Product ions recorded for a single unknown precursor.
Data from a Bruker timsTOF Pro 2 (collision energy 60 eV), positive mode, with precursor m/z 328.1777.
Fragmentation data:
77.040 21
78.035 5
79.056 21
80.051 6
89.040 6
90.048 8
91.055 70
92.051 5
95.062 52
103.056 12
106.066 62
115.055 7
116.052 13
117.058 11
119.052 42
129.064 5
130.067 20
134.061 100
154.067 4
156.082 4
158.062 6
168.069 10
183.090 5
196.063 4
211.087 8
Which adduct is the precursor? [M+H]+
Formula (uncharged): C17H21N5O2
Exam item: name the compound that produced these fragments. 3-({[(2R,3R)-1-methyl-2-(1-methyl-1H-pyrazol-5-yl)-5-oxopyrrolidin-3-yl]amino}methyl)benzamide
Structure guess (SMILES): c1ccc(C(N)=O)cc1CNC1CC(=O)N(C)C1c1ccnn1C
